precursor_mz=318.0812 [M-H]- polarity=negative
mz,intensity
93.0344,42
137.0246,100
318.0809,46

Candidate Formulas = C16H17NO4S (+2.0 ppm), C17H10FN5O (+4.8 ppm), C14H20ClFNO2P (-6.1 ppm), C9H22NO7PS (+9.5 ppm), C13H19Cl2N3O2 (+9.5 ppm); 57 CHNOPSFCl formulas within 10 ppm
Formula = C16H17NO4S
Fragments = 137.0246 C7H5O3-; 93.0344 C6H5O-
Smiles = Cc1cc(C(=O)NCCOc2ccc(C(=O)O)cc2)c(C)s1
Name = 4-{2-[(2,5-dimethylthiophen-3-yl)formamido]ethoxy}benzoic acid
Instrument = Bruker timsTOF Pro 2
Collision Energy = 20 eV
Ccs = 174.8
